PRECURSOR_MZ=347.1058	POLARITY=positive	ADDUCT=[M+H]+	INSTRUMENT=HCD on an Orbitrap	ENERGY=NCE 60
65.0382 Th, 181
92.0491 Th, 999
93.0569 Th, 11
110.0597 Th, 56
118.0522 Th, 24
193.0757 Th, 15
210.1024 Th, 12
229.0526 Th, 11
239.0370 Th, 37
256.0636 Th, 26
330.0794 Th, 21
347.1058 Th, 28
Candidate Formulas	C20H15ClN4 (0.0 ppm), C17H18N2O4S (-0.6 ppm), C11H24Cl2N4O2S (-3.4 ppm), C19H19ClO4 (+3.9 ppm), C23H13F3 (+4.6 ppm); 48 CHNOPSFCl formulas within 5 ppm
Formula	C20H15ClN4
Precursor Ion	C20H16ClN4+
Smiles	Clc1ccc(-c2nc(NCc3cccnc3)c3ccccc3n2)cc1
